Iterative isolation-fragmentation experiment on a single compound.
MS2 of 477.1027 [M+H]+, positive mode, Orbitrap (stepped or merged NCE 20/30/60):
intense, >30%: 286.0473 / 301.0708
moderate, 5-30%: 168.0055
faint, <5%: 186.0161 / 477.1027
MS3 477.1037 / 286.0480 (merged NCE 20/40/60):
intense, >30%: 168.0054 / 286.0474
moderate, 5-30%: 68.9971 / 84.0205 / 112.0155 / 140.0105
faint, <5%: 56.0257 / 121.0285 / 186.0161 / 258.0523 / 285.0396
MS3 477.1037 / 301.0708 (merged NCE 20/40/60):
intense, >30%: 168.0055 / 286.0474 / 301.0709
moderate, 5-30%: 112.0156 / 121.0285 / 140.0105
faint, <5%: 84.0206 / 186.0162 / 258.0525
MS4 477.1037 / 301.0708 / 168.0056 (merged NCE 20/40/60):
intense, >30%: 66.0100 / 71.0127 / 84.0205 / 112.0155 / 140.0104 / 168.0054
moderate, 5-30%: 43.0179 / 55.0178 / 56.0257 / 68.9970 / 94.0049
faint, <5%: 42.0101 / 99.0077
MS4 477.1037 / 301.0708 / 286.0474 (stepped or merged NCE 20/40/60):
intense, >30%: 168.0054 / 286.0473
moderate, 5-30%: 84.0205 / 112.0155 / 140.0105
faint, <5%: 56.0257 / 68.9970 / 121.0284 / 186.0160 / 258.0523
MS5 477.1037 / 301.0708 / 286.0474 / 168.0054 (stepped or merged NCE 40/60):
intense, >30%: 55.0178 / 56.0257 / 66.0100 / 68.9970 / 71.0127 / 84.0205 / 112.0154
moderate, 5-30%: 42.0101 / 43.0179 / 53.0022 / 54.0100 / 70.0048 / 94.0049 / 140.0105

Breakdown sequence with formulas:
C22H21O12+, minus C7H11O6 gives C15H10O6+
C22H21O12+, minus C6H8O6 gives C16H13O6+, minus CH3 gives C15H10O6+
1. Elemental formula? C22H20O12
2. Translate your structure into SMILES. COc1c(OC2OC(C(=O)O)C(O)C(O)C2O)cc2oc(-c3ccc(O)cc3)cc(=O)c2c1O
3. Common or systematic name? 6-O-Methylscutellarin
